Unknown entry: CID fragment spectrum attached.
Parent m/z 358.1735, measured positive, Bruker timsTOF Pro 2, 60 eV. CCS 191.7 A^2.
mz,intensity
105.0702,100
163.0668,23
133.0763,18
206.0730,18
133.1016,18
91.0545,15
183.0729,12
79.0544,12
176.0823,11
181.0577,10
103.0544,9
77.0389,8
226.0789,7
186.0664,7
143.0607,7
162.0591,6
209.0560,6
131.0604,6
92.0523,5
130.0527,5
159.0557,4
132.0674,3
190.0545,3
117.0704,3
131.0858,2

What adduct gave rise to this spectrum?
[M+H]+
Neutral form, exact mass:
357.1653
Any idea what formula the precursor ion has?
C20H22F2N3O+
Which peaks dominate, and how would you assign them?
206.0730 C10H9FN3O+; 163.0668 C9H8FN2+; 133.1016 C10H13+; 133.0763 C8H9N2+; 105.0702 C8H9+
What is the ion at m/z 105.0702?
C8H9+
The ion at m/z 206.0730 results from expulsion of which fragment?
C10H13F
Which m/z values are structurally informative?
91.0545 = benzyl/tropylium; 77.0389 = phenyl
Provide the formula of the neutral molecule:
C20H21F2N3O
Equivalents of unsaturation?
11
Groups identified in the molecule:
amide; benzene ring; imidazole
Give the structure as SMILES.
CCc1ccc(C(C)NC(=O)c2ccc3c(c2)nc(C(F)F)n3C)cc1
